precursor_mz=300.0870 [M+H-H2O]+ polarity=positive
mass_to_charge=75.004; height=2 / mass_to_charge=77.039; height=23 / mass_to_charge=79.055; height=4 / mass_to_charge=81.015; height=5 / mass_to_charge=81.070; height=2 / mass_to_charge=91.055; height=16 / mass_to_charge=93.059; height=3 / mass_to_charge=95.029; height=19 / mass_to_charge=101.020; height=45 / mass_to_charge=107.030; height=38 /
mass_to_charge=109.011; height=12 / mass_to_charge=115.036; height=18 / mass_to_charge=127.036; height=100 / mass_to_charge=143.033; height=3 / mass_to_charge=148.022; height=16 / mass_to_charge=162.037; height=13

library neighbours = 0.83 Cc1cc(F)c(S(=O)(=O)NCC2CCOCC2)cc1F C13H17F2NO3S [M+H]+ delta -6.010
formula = C14H17F2NO3S
precursor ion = C14H16F2NO2S+
smiles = Cc1cc(F)c(S(=O)(=O)NCC2CC3CCC2O3)cc1F
instrument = Bruker timsTOF Pro 2
collision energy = 60 eV
ccs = 166.3
